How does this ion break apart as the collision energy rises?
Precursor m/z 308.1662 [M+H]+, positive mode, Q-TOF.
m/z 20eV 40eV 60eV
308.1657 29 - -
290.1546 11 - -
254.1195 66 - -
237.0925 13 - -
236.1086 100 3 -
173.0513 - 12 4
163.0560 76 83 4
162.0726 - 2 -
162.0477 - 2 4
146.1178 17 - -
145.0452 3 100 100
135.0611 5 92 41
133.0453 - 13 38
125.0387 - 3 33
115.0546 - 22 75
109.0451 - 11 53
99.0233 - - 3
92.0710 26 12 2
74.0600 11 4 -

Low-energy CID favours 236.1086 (C13H15FNO2+), whereas high-energy CID favours 145.0452 (C10H6F+).
FRAGMENTS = 290.1546 C17H21FNO2+; 254.1195 C13H17FNO3+; 237.0925 C13H14FO3+; 236.1086 C13H15FNO2+; 163.0560 C10H8FO+; 146.1178 C7H16NO2+; 145.0452 C10H6F+; 135.0611 C9H8F+
FORMULA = C17H22FNO3
SMILES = C1CC1COCC(O)CNC(=O)C1CC1c1cccc(F)c1
